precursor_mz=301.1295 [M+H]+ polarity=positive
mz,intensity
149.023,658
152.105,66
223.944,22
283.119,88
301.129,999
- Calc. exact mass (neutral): 300.1222
- Possible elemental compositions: C15H16N4O3 (-0.1 ppm), C13H18F2N4S (+0.7 ppm), C15H24O2S2 (+1.5 ppm), C10H17ClN8O (+2.8 ppm); 18 CHNOPSFCl formulas within 5 ppm
- what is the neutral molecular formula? C15H16N4O3
- PRECURSOR_FORMULA: C15H17N4O3+
- Which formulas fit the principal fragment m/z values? 283.119 C15H15N4O2+, 152.105 C7H12N4+, 149.023 C8H5O3+
- Calc. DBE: 10
- What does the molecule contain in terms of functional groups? amide, benzene ring, pyrimidine
- Tentative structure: CN(C)c1nccc(CNC(=O)c2ccc3c(c2)OCO3)n1
- Which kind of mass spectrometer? Orbitrap ID-X
- Energy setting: NCE 20%
